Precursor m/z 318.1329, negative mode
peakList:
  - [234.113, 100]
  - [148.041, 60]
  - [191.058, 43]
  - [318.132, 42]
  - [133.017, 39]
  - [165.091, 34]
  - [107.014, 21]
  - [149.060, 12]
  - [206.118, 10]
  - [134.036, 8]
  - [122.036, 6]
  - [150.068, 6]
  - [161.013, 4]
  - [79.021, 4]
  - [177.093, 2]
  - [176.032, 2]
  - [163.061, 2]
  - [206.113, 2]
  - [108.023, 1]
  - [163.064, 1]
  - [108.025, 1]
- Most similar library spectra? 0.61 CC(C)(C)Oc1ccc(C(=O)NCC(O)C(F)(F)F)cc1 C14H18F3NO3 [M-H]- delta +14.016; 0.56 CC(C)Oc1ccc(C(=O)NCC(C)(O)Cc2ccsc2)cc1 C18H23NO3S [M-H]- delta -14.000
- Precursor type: [M-H]-
- Monoisotopic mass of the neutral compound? 319.1395
- Formulas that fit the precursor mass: C15H20F3NO3 (+2.0 ppm), C21H21NS (+2.2 ppm), C8H23F2N7S2 (-7.1 ppm), C13H20ClF2N5 (+8.3 ppm), C18H25NS2 (-8.4 ppm); 39 CHNOPSFCl formulas within 10 ppm
- What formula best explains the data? C15H20F3NO3
- Fragmentation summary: 234.113 C13H16NO3-, 206.118 C12H16NO2-, 191.058 C10H9NO3-, 165.091 C10H13O2-, 149.060 C9H9O2-
- Deduced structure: COc1cc(C(C)NC(=O)CC(F)(F)F)ccc1OC(C)C
- State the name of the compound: 3,3,3-trifluoro-N-{1-[3-methoxy-4-(propan-2-yloxy)phenyl]ethyl}propanamide
- Instrument: Bruker timsTOF Pro 2
- Which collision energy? stepped 20/40/60 eV
- CCS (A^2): 176.3
